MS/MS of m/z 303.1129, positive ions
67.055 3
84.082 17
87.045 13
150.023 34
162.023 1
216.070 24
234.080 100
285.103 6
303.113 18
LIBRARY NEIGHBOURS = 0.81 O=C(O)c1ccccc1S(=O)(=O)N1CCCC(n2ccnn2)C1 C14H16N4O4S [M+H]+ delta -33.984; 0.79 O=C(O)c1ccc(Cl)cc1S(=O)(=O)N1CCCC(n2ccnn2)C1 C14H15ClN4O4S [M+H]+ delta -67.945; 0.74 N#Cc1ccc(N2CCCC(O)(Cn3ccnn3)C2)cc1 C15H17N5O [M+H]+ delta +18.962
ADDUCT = [M+H]+
FORMULA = C11H18N4O4S
SMILES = O=C(O)CCCS(=O)(=O)N1CCCC(n2ccnn2)C1
INSTRUMENT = Bruker timsTOF Pro 2
COLLISION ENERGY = 20 eV
CCS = 165.1
